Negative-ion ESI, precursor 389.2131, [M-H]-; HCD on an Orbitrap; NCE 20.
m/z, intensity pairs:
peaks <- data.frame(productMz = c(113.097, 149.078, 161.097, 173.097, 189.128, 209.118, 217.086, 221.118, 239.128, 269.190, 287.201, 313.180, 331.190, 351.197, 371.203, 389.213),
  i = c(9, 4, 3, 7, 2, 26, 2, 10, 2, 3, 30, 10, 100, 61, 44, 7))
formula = C20H32F2O5
smiles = CCCCC(F)(F)C(=O)CCC1C(O)CC(=O)C1CCCCCCC(=O)O
name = Prostan-1-oic acid, 16,16-difluoro-11-hydroxy-9,15-dioxo-, (11alpha)-
